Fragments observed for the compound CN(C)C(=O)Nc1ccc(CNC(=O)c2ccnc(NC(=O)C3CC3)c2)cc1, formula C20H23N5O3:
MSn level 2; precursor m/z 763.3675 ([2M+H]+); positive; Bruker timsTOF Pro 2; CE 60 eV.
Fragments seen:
# STRONG (30-100%)
177.103 [C10H13N2O+]
# MEDIUM (5-30%)
72.044 [C3H6NO+], 106.066 [C7H8N+], 132.045 [C8H6NO+], 165.103 [C9H13N2O+], 206.093 [C10H12N3O2+], 218.093 [C11H12N3O2+], 314.161 [C16H20N5O2+], 337.131 [C18H17N4O3+], 382.189 [C20H24N5O3+]
# WEAK (0-5%)
189.067 [C10H9N2O2+]
